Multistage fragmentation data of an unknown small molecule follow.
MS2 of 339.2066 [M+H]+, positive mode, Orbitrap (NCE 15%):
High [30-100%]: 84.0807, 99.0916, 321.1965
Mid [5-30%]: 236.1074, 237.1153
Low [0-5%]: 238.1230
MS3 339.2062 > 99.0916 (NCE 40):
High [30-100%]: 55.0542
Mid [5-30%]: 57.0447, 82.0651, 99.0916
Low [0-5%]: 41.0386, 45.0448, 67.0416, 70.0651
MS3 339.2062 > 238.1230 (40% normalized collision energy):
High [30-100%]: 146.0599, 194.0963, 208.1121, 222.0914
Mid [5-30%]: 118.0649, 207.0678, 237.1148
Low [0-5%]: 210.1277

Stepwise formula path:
C21H27N2O2+ -(C16H16O2)-> C5H11N2+
C21H27N2O2+ -(C5H11NO)-> C16H16NO+
1. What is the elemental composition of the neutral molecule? C21H26N2O2
2. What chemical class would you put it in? Benzene and substituted derivatives / Diphenylmethanes
3. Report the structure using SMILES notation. Cc1cccc(C(O)(C(=O)NN2CCCCC2)c2cccc(C)c2)c1
4. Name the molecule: 2-hydroxy-2,2-bis(3-methylphenyl)-N-(1-piperidinyl)acetamide
